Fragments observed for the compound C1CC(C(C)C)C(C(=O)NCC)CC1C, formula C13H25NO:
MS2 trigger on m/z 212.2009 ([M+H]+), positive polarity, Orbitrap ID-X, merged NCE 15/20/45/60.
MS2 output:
212.2010=100 <C13H26NO+>;55.0541=12 <C4H7+>;44.0130=9 <CH2NO+>;69.0697=5 <C5H9+>;72.0442=4 <C3H6NO+>;83.0853=4 <C6H11+>;170.1541=4 <C10H20NO+>;97.1010=3 <C7H13+>;81.0697=2 <C6H9+>
